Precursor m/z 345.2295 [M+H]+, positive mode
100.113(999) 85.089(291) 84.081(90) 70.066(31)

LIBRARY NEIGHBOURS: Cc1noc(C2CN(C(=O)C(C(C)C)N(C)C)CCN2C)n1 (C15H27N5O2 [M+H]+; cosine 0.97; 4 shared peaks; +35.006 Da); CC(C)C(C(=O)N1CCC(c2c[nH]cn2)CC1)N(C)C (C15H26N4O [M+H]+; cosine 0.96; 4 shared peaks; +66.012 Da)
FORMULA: C19H28N4O2
DIAGNOSTIC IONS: 84.081 = tetrahydropyridinium (piperidine type)
GROUPS: amide, tertiary amine, benzene ring, piperidine, imidazole
NAME: 1-{1-[(2S)-2-(dimethylamino)-3-methylbutanoyl]piperidin-4-yl}-2,3-dihydro-1H-1,3-benzodiazol-2-one
SMILES: CC(C)C(C(=O)N1CCC(n2c(=O)[nH]c3ccccc32)CC1)N(C)C
INSTRUMENT: Bruker timsTOF Pro 2
COLLISION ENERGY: 60 eV
CCS: 181.2
